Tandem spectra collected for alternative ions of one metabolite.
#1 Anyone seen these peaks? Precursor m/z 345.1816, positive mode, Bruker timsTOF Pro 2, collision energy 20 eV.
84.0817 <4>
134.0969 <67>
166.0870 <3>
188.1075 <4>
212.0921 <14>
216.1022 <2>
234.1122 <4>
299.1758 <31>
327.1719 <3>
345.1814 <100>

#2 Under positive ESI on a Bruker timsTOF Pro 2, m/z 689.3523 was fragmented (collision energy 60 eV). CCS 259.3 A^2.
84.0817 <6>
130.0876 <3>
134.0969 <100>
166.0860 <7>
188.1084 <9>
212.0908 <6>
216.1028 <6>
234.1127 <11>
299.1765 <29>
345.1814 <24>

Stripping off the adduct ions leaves 344.1743 from 345.1816 as [M+H]+, 344.1725 from 689.3523 as [2M+H]+.
- Anyone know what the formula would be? C19H24N2O4
- Assign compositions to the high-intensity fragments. from the [M+H]+ precursor, 299.1758 C18H23N2O2+; 212.0921 C10H14NO4+; 188.1075 C12H14NO+; 134.0969 C9H12N+; 84.0817 C5H10N+
- Can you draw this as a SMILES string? Cc1cccc(N2CC(C(=O)NC3(C(=O)O)CCCC3)CC2=O)c1C
